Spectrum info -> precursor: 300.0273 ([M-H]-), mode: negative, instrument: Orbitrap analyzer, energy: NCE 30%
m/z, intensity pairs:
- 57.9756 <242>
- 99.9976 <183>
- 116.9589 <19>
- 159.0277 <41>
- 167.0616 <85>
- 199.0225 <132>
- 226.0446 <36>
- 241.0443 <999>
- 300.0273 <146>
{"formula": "C14H11N3OS2", "smiles": "O=C(CSc1ccc2ccccc2c1)Nc1nncs1"}
